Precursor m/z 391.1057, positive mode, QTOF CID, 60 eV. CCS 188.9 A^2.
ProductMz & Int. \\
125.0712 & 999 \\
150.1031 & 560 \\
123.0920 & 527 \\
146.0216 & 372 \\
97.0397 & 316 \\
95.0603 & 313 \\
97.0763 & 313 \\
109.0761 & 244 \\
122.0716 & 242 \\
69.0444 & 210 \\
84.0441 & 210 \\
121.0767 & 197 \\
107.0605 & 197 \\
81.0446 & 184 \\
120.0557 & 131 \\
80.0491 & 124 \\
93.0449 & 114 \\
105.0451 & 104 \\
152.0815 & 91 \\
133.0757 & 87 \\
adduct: [M+H]+
neutral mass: 390.0973
fragments: 150.1031 C8H12N3+, 146.0216 C6H3F3N+, 125.0712 C6H9N2O+, 123.0920 C7H11N2+, 109.0761 C6H9N2+, 97.0763 C5H9N2+, 97.0397 C4H5N2O+, 95.0603 C5H7N2+
formula: C15H17F3N4O3S
groups: sulfonamide; pyridine; morpholine; pyrazole; trifluoromethyl
smiles: CCn1cc(C2CN(S(=O)(=O)c3ccc(C(F)(F)F)nc3)CCO2)cn1
name: 2-(1-ethyl-1H-pyrazol-4-yl)-4-{[6-(trifluoromethyl)pyridin-3-yl]sulfonyl}morpholine
